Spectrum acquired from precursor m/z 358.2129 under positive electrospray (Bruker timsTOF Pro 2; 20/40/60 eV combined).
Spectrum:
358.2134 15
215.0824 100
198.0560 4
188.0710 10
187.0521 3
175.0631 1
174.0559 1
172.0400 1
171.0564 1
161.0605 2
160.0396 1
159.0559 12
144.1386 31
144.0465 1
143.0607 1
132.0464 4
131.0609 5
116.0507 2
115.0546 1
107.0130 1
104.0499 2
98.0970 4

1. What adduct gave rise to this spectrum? [M+H]+
2. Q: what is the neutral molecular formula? C20H27N3O3
3. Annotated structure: CCOCC1CCCN(Cc2c[nH]nc2-c2ccc3c(c2)OCCO3)C1
